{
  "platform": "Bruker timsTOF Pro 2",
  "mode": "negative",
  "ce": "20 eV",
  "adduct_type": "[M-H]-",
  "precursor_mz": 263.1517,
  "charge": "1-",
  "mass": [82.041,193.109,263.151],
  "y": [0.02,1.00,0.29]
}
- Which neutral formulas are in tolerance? C13H20N4O2 (+1.3 ppm), C13H28OS2 (+3.1 ppm), C11H25N2O3P (-4.9 ppm); 7 CHNOPSFCl formulas within 10 ppm
- Which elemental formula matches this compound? C13H20N4O2
- Main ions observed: 193.109 C9H13N4O-
- 2D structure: CCCC(=O)N1CCCCC1C(=O)Nc1cc[nH]n1
